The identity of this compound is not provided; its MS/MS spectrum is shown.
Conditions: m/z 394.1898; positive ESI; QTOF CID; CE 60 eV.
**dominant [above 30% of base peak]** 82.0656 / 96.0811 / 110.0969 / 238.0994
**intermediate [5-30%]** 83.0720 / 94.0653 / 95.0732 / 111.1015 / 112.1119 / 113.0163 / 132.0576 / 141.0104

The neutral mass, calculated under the [M+H]+ assumption, is 394.1898 - 1.0073 = 393.1825 Da.
Of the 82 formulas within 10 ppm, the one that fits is C20H28ClN3O3 (+1.5 ppm, RDBE 8).
Main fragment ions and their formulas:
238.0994 C13H17ClNO+, loss of C7H12N2O2
141.0104 C7H6ClO+, loss of C13H23N3O2
113.0163 C6H6Cl+, loss of C14H23N3O3
110.0969 C7H12N+, loss of C13H17ClN2O3
96.0811 C6H10N+, loss of C14H19ClN2O3
95.0732 C6H9N+, loss of C14H20ClN2O3
82.0656 C5H8N+, loss of C15H21ClN2O3
Fragmentation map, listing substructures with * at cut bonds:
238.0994 *CN1CCCC(COc2ccccc2Cl)C1
141.0104 *COc1ccccc1Cl
113.0163 *c1ccccc1Cl
110.0969 *CC1CCCN(C*)C1
Note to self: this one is N1(CC(=O)N2CCN(C(C)=O)CC2)CCCC(COc2ccccc2Cl)C1, C20H28ClN3O3.
